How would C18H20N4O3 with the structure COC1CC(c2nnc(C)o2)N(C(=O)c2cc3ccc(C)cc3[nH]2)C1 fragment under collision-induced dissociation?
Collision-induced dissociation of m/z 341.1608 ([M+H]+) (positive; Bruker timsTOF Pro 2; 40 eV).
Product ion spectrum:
- BIG PEAKS (above 30% of base peak): 158.061 [C10H8NO+]
- MID-SIZE PEAKS (5-30%): 130.066 [C9H8N+]; 103.055
CCS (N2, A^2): 183.0
